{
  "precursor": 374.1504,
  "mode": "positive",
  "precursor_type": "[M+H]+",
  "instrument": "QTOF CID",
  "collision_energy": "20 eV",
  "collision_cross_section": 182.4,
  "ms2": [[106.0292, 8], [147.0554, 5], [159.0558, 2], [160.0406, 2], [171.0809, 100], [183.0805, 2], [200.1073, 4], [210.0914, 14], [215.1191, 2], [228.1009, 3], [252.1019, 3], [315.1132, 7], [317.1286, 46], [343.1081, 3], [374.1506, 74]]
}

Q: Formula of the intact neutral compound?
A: C22H19N3O3
Q: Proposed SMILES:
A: COc1ccc2cc(CN(C)C(=O)c3cc(-c4cccnc4)on3)ccc2c1
